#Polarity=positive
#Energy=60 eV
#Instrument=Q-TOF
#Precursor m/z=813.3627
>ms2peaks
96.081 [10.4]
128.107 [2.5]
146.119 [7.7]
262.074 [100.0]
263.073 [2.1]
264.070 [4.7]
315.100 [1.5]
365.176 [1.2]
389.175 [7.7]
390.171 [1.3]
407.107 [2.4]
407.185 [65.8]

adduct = [2M+H]+
formula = C20H27ClN4O3
fragments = 262.074 C13H13ClN3O+; 146.119 C7H16NO2+; 96.081 C6H10N+
rdbe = 9
smiles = COCC1(O)CCN(C(=O)Nc2cnn(-c3ccccc3Cl)c2C(C)C)CC1
